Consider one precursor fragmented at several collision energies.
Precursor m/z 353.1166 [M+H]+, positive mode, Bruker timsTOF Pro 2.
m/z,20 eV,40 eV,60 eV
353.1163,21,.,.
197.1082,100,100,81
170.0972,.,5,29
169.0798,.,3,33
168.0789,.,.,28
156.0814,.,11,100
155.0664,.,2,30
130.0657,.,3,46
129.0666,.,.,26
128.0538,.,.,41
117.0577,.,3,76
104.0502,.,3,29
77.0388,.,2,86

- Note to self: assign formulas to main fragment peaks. 197.1082 C13H13N2+, 104.0502 C7H6N+, 77.0388 C6H5+
- Formula: C19H17ClN4O
- SMILES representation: O=C(NCc1nn(-c2ccccc2)c2c1CCC2)c1cc(Cl)ccn1
